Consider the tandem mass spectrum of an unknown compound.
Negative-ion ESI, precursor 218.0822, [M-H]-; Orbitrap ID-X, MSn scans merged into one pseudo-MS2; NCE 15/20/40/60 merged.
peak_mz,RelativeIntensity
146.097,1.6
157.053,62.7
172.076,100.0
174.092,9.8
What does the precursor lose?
CO2 (carbon dioxide) to 174.092, CH2O2 (formic acid (or H2O + CO)) to 172.076
Give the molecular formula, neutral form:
C12H13NO3
Suggested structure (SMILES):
CN1C(=O)CC(C)(C(=O)O)c2ccccc21
